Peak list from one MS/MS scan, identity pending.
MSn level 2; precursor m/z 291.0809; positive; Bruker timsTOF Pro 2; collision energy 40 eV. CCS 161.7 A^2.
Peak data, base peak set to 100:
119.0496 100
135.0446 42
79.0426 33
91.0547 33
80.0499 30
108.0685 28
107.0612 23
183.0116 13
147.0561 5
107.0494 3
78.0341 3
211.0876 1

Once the [M+H]+ adduct is accounted for, M = 291.0809 - 1.0073 = 290.0736 Da.
Mass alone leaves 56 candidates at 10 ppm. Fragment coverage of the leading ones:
C14H12ClFN4 +0.6 ppm, 100%
C9H9F3N6O2 -1.0 ppm, 100%
C14H14N2O3S +3.8 ppm, 100%
Fragment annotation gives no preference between C14H14N2O3S and C14H12ClFN4; C14H14N2O3S is the formula (+3.8 ppm, RDBE 9).
Going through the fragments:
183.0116 C8H7O3S+, loss of C6H8N2
119.0496 C8H7O+, loss of C6H8N2O2S
108.0685 C6H8N2+, loss of C8H7O3S
107.0612 C6H7N2+, loss of C8H8O3S
107.0494 C7H7O+, loss of C7H8N2O2S
91.0547 C7H7+, loss of C7H8N2O3S; benzyl/tropylium
80.0499 C5H6N+, loss of C9H9NO3S
79.0426 C5H5N+, loss of C9H10NO3S
The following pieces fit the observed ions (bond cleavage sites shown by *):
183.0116 *S(=O)(=O)c1ccc2c(c1)CCO2
119.0496 *c1ccc2c(c1)CCO2
108.0685 *N(C)c1ccccn1
107.0612 *N(C)c1ccccn1
The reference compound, C1Cc2cc(S(=O)(=O)N(C)c3ccccn3)ccc2O1, has the formula C14H14N2O3S.
